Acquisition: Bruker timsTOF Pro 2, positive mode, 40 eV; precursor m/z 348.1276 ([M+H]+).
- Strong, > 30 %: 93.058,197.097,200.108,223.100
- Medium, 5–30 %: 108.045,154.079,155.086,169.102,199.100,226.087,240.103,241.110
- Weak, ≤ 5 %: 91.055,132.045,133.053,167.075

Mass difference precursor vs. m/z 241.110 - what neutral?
C3H7O2S
Top-ranked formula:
C18H21NO4S
Unsaturation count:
9
Structural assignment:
c1(Oc2cccc(C)c2)ccc(NC(=O)CS(=O)(=O)CCC)cc1
